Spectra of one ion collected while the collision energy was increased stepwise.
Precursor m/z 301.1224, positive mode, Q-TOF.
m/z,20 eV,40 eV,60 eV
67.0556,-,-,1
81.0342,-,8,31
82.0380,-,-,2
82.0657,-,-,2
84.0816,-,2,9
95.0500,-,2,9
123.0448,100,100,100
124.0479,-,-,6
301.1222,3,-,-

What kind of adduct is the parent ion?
[M+H]+
Product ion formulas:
123.0448 C7H7O2+, 81.0342 C5H5O+
Elemental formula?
C13H20N2O4S
Canonical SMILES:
c1(C)cc(C(=O)NC2CCN(S(C)(=O)=O)CC2)c(C)o1
